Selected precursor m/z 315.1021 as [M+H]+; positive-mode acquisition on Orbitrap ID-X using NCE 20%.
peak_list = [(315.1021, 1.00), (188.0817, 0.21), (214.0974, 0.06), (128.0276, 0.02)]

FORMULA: C14H14N6OS
GROUPS: piperazine; furan
SMILES: c1coc(-c2ccc(N3CCN(c4nncs4)CC3)nn2)c1
